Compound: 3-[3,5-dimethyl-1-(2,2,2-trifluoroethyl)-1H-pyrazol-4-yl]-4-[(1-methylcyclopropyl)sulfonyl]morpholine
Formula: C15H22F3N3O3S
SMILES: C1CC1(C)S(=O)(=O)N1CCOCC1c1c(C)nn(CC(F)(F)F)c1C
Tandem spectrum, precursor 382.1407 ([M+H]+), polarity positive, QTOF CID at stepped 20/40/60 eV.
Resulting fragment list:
84.044	8
109.076	4
140.107	8
150.053	7
179.080	5
180.114	14
190.062	5
204.072	28
205.086	12
206.091	6
248.101	6
382.142	100
Collision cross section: 179.3
